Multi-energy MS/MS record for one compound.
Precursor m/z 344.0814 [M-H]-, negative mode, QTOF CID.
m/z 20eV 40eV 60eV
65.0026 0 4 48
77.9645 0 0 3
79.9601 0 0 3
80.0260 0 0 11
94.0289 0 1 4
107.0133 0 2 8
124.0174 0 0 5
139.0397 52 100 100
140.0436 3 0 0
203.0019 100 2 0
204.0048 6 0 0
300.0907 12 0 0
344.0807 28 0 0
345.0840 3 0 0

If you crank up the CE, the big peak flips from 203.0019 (C7H7O5S-) to 139.0397 (C7H7O3-).
{"fragments": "300.0907 C13H18NO5S-; 203.0019 C7H7O5S-; 139.0397 C7H7O3-; 80.0260 C5H4O-; 65.0026 C4HO-", "formula": "C14H19NO7S", "smiles": "COC(=O)c1cc(S(=O)(=O)N2CCCCC2(C)C(=O)O)oc1C", "name": "1-{[4-(methoxycarbonyl)-5-methylfuran-2-yl]sulfonyl}-2-methylpiperidine-2-carboxylic acid"}
